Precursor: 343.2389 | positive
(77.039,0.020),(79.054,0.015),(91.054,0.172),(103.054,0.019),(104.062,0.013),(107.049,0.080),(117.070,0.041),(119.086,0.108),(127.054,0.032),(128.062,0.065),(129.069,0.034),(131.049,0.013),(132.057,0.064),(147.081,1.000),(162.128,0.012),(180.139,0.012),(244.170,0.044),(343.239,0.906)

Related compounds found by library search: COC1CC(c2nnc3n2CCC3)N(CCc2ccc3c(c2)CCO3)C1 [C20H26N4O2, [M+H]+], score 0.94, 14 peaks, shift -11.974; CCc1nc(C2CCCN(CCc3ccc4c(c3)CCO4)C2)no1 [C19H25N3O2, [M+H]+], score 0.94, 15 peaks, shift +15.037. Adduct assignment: [M+H]+. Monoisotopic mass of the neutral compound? 342.2307. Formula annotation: C21H30N2O2. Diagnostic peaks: 107.049 = hydroxybenzyl; 91.054 = benzyl/tropylium; 77.039 = phenyl. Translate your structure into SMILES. C1CC(CN2CCCCC2=O)CCN1CCc1ccc2c(c1)CCO2. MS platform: Bruker timsTOF Pro 2. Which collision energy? 20/40/60 eV combined. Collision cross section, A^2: 183.0.
